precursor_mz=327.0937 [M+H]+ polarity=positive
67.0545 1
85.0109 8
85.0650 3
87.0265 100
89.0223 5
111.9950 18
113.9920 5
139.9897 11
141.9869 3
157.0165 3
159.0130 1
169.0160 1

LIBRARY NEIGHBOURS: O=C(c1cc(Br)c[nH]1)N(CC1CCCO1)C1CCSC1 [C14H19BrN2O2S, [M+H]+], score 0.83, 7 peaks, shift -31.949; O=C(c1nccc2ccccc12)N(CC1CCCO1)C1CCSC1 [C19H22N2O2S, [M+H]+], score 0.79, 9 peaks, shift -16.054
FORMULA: C15H19ClN2O2S
RDBE: 7
SMILES: O=C(c1ccc(Cl)cn1)N(CC1CCCO1)C1CCSC1
INSTRUMENT: Bruker timsTOF Pro 2
COLLISION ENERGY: 40 eV
CCS: 173.6
